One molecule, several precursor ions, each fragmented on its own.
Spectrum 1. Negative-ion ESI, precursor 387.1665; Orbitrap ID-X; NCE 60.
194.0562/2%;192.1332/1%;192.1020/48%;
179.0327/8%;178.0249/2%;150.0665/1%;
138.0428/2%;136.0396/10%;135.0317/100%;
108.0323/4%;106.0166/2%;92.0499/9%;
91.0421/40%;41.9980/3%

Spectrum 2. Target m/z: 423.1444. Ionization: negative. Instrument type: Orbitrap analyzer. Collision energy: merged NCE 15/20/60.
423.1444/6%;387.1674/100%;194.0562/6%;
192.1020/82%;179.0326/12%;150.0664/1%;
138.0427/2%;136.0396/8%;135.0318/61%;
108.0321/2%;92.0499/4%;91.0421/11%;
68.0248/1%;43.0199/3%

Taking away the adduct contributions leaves 388.1738 from 387.1665 as [M-H]-; 388.1750 from 423.1444 as [M+Cl]-.
1. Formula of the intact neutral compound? C19H24N4O5
2. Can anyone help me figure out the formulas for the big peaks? from the [M+Cl]- precursor, 387.1674 C19H23N4O5-; 194.0562 C8H8N3O3-; 91.0421 C6H5N-
3. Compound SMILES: CCCCOC(=O)c1ccc(NC(=O)CNC(=O)c2cn(C)nc2OC)cc1
